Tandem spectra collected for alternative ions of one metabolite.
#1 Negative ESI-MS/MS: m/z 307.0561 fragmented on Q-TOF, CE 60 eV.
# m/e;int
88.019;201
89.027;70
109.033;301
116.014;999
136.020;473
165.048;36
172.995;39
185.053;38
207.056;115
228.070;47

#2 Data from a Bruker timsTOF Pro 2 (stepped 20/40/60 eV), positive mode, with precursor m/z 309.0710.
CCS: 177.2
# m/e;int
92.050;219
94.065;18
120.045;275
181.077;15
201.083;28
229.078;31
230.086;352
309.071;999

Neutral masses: 308.0634 from 307.0561 as [M-H]-; 308.0637 from 309.0710 as [M+H]+.
{"formula": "C14H13FN2O3S", "fragments": "from the [M-H]- precursor, 207.056 C13H7N2O-; 136.020 C7H3FNO-; 116.014 C7H2NO-; 89.027 C6H3N-; 88.019 C6H2N-", "smiles": "Cc1ncccc1C(=O)Nc1ccc(S(C)(=O)=O)c(F)c1"}
